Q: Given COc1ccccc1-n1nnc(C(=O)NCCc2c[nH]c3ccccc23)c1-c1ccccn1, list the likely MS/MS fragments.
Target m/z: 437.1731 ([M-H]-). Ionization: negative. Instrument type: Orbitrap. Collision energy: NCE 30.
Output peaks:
# M/Z	abundance	ion
209.0710	100
208.0631	90
237.0769	51
84.0197	46
241.1085	40
41.9980	32	CNO-
223.0869	16
